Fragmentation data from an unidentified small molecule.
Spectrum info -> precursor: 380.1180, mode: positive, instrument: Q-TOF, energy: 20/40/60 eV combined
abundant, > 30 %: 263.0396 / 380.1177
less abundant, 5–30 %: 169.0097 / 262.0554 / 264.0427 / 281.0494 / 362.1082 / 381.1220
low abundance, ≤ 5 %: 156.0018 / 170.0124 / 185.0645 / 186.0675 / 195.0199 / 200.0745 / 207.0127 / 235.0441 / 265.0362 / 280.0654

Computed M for [M+H]+: 380.1180 - 1.0073 = 379.1107
Elemental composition C18H19ClFN3O3 (+2.2 ppm, RDBE 10), picked from 125 formulas within 10 ppm.
Major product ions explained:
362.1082 C18H18ClFN3O2+, loss of water (H2O)
263.0396 C13H9ClFN2O+, loss of C5H11NO2
262.0554 C13H10ClFN3+, loss of C5H10O3
235.0441 C12H9ClFN2+, loss of C6H11NO3
Fragment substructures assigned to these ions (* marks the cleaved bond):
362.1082 *CC1(NC(=O)c2nn(-c3ccc(Cl)cc3F)c3c2CCC3)CCOC1
263.0396 *C(=O)c1nn(-c2ccc(Cl)cc2F)c2c1CCC2
235.0441 *c1nn(-c2ccc(Cl)cc2F)c2c1CCC2
These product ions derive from C1CCc2c(C(=O)NC3(CO)CCOC3)nn(-c3ccc(Cl)cc3F)c21, molecular formula C18H19ClFN3O3.
Stereochemistry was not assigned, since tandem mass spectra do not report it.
